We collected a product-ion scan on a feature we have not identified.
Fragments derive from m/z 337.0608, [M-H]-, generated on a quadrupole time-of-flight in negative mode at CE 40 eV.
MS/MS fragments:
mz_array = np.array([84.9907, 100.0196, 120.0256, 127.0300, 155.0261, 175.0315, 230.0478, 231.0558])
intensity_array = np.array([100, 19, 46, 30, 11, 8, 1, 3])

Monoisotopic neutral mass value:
338.0678
Assign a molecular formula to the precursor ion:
C16H9F4N2O2-
Interpreted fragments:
127.0300 C8H3N2-; 120.0256 C7H3FN-; 84.9907 CF3O-
What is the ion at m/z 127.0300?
C8H3N2-
Single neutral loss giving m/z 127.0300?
C8H6F4O2
What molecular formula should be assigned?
C16H10F4N2O2
Double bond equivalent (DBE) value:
11
List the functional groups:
amide, nitrile, benzene ring, trifluoromethyl, aryl fluoride
Elucidated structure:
N#Cc1ccc(CNC(=O)c2ccccc2OC(F)(F)F)c(F)c1
Which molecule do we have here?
N-[(4-cyano-2-fluorophenyl)methyl]-2-(trifluoromethoxy)benzamide
